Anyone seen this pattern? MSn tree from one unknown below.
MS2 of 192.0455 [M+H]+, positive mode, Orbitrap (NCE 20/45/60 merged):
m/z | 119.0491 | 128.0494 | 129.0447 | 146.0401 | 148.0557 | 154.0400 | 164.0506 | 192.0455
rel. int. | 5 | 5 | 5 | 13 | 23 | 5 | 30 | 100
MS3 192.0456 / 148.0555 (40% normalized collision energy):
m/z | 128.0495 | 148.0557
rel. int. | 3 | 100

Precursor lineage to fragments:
C10H7FNO2+, minus CO2 gives C9H7FN+
{"formula": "C10H6FNO2", "smiles": "O=C(O)c1cnc2ccc(F)cc2c1", "name": "6-Fluoroquinoline-3-carboxylic acid"}
